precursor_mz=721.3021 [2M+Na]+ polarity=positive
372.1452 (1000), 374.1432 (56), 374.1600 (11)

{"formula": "C16H23N5O2S", "rdbe": "8", "instrument": "Bruker timsTOF Pro 2", "collision_energy": "stepped 20/40/60 eV", "ccs": "263.7"}
